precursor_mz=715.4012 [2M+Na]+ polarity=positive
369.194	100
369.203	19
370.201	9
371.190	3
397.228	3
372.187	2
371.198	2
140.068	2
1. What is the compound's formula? C20H27FN2O2
2. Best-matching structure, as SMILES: c1(F)cc(CN2CCN(C(=O)C3CC4CCC3C4)CC2)ccc1OC
3. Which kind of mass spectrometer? Bruker timsTOF Pro 2
4. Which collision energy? 20/40 eV combined
5. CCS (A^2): 275.7
